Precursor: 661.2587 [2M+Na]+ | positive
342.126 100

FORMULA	C16H21N3O2S
INSTRUMENT	Bruker timsTOF Pro 2
COLLISION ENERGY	20 eV
CCS	250.7
